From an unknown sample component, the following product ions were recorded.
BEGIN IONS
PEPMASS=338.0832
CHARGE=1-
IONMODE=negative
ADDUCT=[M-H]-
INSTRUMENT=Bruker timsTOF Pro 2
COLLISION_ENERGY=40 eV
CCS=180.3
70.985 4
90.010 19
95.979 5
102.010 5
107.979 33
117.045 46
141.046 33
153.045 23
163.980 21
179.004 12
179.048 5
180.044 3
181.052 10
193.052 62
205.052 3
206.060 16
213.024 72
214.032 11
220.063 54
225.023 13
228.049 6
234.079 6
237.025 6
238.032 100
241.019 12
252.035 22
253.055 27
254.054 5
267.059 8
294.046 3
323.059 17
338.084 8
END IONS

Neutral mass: 339.0902. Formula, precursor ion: C15H12N7OS-. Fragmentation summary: 213.024 C10H5N4S-, 193.052 C11H5N4-, 153.045 C10H5N2-. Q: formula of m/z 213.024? C10H5N4S-. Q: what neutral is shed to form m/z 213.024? C5H7N3O. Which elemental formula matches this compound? C15H13N7OS. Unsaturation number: 13. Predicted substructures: amide; nitrile; thioether; benzene ring; pyrazole. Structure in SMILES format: CSc1nn(-c2ccccc2)c(NC(=O)c2cnnn2C)c1C#N.
